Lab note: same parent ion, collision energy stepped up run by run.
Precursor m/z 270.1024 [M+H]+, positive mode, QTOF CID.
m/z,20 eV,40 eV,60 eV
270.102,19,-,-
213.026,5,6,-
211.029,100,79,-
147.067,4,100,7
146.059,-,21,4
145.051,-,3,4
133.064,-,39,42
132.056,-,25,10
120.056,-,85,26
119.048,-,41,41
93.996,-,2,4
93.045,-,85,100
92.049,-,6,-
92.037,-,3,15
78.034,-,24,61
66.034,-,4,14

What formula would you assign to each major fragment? 211.029 C7H7N4O2S+; 147.067 C7H7N4+; 132.056 C7H6N3+; 120.056 C6H6N3+. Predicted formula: C10H15N5O2S. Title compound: ethyl(methyl)[({[1,2,4]triazolo[4,3-a]pyridin-3-yl}methyl)sulfamoyl]amine. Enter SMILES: CCN(C)S(=O)(=O)NCc1nnc2ccccn12.
